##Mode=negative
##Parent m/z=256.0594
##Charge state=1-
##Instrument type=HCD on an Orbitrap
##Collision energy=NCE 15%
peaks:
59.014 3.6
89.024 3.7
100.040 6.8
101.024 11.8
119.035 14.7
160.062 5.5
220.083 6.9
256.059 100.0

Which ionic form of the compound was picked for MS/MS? [M+Cl]-. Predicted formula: C8H15NO6. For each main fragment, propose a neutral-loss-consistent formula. 220.083 C8H14NO6-, 160.062 C6H10NO4-, 119.035 C4H7O4-, 101.024 C4H5O3-, 100.040 C4H6NO2-, 89.024 C3H5O3-, 59.014 C2H3O2-. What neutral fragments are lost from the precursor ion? ClH (hydrogen chloride) to 220.083. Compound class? Organic oxygen compounds / Organooxygen compounds. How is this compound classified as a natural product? Carbohydrates; Aminosugars and aminoglycosides. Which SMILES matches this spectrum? CC(=O)NC(C=O)C(O)C(O)C(O)CO. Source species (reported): Phaseolus vulgaris, Homo sapiens.
